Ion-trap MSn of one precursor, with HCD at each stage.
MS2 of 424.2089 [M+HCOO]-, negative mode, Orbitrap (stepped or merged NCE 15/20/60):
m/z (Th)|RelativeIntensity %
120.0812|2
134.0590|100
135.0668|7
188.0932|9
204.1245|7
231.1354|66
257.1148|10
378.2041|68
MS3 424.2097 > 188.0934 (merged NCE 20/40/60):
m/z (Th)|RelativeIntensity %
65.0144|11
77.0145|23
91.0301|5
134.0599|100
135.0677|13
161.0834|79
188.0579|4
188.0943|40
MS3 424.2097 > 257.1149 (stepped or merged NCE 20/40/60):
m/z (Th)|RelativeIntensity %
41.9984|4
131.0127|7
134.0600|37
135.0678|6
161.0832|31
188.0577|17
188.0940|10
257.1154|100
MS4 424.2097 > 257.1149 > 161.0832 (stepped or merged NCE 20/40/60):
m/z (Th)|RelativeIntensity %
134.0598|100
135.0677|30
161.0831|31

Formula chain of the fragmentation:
C21H26N7O3- -(C12H16N2O3)-> C9H10N5-
C21H26N7O3- -(C9H13NO2)-> C12H13N6O- -(C4H4N2O)-> C8H9N4-
{"formula": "C20H25N7O", "name": "4-{3-ETHYL-[1,2,4]TRIAZOLO[4,3-B]PYRIDAZIN-7-YL}-N-(4-ETHYLPHENYL)PIPERAZINE-1-CARBOXAMIDE", "smiles": "N1(c2cnn3c(CC)nnc3c2)CCN(C(=O)Nc2ccc(CC)cc2)CC1"}
